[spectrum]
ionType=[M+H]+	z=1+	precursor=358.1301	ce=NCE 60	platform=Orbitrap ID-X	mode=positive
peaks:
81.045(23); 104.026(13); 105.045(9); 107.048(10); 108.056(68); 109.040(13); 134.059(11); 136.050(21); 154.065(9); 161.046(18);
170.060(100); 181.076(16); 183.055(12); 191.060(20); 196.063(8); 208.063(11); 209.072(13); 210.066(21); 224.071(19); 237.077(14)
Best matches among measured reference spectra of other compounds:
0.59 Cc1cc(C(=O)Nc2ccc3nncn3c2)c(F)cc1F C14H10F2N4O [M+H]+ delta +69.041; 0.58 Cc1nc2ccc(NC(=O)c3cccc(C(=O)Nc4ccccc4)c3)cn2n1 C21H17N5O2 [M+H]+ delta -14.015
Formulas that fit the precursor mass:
C20H15N5O2 (+0.7 ppm), C15H18F3N5S (-1.9 ppm), C17H19ClF3N3 (+2.4 ppm), C16H23NO6S (-5.0 ppm); 38 CHNOPSFCl formulas within 5 ppm
Elemental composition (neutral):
C20H15N5O2
Fragment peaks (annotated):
224.071 C14H10NO2+, 191.060 C13H7N2+, 161.046 C7H5N4O+
Anyone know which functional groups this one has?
amide; benzene ring; pyridine
Top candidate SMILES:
O=C(Nc1ccccc1)c1cccc(C(=O)Nc2ccc3nncn3c2)c1
